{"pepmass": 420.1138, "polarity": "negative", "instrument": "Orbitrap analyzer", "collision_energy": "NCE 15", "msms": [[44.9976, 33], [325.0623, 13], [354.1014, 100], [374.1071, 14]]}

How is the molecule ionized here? [M+HCOO]-. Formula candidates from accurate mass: C19H19ClFN3O2 (+1.6 ppm), C11H20ClF6N3O2 (+2.1 ppm), C10H26N5O4PS2 (-2.1 ppm), C9H20ClF2N9OS (-3.2 ppm); 53 CHNOPSFCl formulas within 5 ppm. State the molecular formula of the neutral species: C19H19ClFN3O2. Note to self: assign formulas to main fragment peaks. 374.1071 C19H18ClFN3O2-, 354.1014 C19H17ClN3O2-. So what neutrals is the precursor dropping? CH2O2 (formic acid from the adduct) to 374.1071. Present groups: benzene ring; pyrimidine; aryl fluoride; aryl chloride. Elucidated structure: CCOc1cc2ncnc(NCc3c(F)cccc3Cl)c2cc1OCC.
